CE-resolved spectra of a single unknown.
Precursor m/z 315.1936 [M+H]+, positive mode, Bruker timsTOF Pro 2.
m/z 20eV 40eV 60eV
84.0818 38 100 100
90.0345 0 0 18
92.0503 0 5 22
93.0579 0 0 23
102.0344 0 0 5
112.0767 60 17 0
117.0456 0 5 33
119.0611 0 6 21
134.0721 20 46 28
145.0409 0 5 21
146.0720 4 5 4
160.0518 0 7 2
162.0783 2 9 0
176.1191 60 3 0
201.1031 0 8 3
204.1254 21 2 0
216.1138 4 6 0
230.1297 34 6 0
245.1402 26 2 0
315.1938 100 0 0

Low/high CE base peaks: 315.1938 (C16H23N6O+) / 84.0818 (C5H10N+).
Assign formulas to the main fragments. 204.1254 C10H14N5+; 112.0767 C6H10NO+; 93.0579 C6H7N+; 92.0503 C6H6N+; 90.0345 C6H4N+; 84.0818 C5H10N+
Which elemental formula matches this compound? C16H22N6O
Output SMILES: CC(C)n1nnnc1-c1cccc(NC(=O)C2CCCNC2)c1
Known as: N-{3-[1-(propan-2-yl)-1H-1,2,3,4-tetrazol-5-yl]phenyl}piperidine-3-carboxamide
